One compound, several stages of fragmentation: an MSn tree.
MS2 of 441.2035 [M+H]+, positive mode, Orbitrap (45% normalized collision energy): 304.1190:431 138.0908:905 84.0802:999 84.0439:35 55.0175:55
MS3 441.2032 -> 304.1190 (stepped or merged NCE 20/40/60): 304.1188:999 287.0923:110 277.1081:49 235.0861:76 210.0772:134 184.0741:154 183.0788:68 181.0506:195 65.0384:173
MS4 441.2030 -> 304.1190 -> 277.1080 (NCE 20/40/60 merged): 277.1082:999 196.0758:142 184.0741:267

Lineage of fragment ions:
C25H25N6O2+ -(C8H11NO)-> C17H14N5O+ -(CHN)-> C16H13N4O+
Formula: C25H24N6O2
Smiles: c1(Oc2ccc(-c3nn(C4CCCN(C(=O)C=C)C4)c4ncnc(N)c34)cc2)ccccc1
Name: Ibrutinib
